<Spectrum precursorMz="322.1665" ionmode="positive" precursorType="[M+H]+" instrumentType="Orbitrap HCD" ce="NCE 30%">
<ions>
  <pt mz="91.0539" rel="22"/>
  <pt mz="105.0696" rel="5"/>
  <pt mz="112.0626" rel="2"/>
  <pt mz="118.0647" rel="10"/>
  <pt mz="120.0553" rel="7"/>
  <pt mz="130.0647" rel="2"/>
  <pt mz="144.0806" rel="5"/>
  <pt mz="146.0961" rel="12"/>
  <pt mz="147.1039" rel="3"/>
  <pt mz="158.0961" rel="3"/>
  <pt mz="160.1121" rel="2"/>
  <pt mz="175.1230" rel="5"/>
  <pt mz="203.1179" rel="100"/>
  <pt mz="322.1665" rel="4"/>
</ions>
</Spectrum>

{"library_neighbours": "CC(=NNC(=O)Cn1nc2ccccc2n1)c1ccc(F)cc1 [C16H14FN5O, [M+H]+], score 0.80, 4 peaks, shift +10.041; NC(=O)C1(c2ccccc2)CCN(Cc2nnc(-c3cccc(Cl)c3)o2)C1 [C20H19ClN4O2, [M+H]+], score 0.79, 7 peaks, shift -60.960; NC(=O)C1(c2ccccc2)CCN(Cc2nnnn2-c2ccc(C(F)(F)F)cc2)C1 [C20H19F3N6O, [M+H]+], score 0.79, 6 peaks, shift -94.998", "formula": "C18H19N5O", "diagnostic_ions": "91.0539 = benzyl/tropylium", "smiles": "CCC(Cc1ccccc1)=NNC(=O)Cn1nc2ccccc2n1"}
